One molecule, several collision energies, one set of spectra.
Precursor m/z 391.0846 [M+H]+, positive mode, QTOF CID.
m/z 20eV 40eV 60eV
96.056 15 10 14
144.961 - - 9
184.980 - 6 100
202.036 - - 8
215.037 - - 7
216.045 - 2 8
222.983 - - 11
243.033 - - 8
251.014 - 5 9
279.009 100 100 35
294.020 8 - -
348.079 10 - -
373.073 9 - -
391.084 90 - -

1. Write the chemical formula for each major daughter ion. 279.009 C13H9Cl2N2O+, 222.983 C10H5Cl2N2+, 96.056 C4H6N3+
2. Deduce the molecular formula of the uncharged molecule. C17H16Cl2N6O
3. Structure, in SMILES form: Cn1ncc(CNC(=O)c2nn(-c3ccc(Cl)cc3Cl)c3c2CCC3)n1
